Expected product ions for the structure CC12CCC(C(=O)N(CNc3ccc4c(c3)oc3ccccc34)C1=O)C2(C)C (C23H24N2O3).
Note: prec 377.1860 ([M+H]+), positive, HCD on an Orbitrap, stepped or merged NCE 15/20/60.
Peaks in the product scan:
196.0757,100
168.0571,25
169.0649,8
141.0700,2
